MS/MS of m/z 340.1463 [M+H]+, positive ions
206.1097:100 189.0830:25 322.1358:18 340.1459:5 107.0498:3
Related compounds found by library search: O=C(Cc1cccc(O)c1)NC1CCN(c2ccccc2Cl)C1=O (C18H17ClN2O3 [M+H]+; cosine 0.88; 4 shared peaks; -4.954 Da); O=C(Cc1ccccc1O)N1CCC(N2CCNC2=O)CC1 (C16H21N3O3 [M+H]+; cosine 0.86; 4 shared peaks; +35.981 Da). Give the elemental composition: C19H18FN3O2. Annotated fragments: 322.1358 C19H17FN3O+; 206.1097 C11H13FN3+; 189.0830 C11H10FN2+. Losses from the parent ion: H2O (water) to 322.1358. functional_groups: amide; phenol; benzene ring; pyrazole; aryl fluoride. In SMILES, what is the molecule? O=C(Cc1ccccc1O)NCCc1ccn(-c2ccc(F)cc2)n1. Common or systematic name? N-{2-[1-(4-fluorophenyl)-1H-pyrazol-3-yl]ethyl}-2-(2-hydroxyphenyl)acetamide. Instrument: Bruker timsTOF Pro 2. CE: 20 eV. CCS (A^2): 179.4.
